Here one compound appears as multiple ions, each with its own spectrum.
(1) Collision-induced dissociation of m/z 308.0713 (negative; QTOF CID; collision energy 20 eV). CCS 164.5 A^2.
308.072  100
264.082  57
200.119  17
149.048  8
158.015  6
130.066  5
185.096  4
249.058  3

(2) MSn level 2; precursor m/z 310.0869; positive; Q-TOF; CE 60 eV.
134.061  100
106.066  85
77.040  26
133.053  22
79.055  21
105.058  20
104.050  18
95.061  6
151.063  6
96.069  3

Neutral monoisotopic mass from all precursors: 309.0786 from 308.0713 as [M-H]-; 309.0796 from 310.0869 as [M+H]+.
formula: C13H15N3O4S
fragments: from the [M+H]+ precursor, 134.061 C8H8NO+, 133.053 C8H7NO+, 106.066 C7H8N+, 79.055 C6H7+, 77.040 C6H5+
smiles: Cc1cc(NS(=O)(=O)c2cn(C)c(C)n2)ccc1C(=O)O
